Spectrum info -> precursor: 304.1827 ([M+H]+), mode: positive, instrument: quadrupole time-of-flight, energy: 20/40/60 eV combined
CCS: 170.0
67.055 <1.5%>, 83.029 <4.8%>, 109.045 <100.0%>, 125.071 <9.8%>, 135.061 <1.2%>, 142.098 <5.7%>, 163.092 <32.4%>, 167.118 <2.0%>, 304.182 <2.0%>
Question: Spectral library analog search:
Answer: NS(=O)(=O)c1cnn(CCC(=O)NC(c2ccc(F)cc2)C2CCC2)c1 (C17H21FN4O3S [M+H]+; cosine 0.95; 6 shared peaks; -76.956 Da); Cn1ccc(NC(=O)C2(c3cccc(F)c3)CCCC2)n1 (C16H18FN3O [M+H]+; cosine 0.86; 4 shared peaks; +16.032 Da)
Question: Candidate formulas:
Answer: C19H26ClN (+0.2 ppm), C17H22FN3O (+2.4 ppm), C16H27ClFNO (-3.6 ppm), C7H20F3N9O (+3.7 ppm); 16 CHNOPSFCl formulas within 10 ppm
Question: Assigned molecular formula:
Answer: C17H22FN3O
Question: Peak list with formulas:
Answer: 163.092 C11H12F+; 142.098 C6H12N3O+; 125.071 C6H9N2O+; 109.045 C7H6F+
Question: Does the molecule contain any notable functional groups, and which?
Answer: alcohol; secondary amine; benzene ring; pyrazole; aryl fluoride
Question: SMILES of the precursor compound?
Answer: C1CCC1C(NCC(O)Cn1cccn1)c1ccc(F)cc1
